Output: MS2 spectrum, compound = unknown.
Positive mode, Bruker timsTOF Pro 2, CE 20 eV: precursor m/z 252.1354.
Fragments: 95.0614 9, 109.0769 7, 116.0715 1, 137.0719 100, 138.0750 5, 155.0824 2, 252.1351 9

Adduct [M+H]+ -> M = 252.1354 - 1.0073 = 251.1281 Da
Mass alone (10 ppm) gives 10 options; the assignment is C12H17N3O3, error +4.5 ppm, RDBE 6.
Key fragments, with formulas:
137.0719 C7H9N2O+, loss of C5H9NO2
109.0769 C6H9N2+, loss of C6H9NO3
95.0614 C5H7N2+, loss of C7H11NO3
Assign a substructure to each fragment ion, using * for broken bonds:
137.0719 *C(=O)CCc1ccn(C)n1
109.0769 *CCc1ccn(C)n1
95.0614 *Cc1ccn(C)n1
Hence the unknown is Cn1ccc(CCC(=O)N2CCCC2C(=O)O)n1, corresponding to C12H17N3O3.
